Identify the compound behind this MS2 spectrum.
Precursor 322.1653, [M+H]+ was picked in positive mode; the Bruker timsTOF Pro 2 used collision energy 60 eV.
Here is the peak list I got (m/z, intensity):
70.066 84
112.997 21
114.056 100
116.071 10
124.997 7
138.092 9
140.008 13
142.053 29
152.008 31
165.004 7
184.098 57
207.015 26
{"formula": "C17H23NO5", "smiles": "CCOc1ccccc1OCCCC(=O)N1CCCC1C(=O)O"}
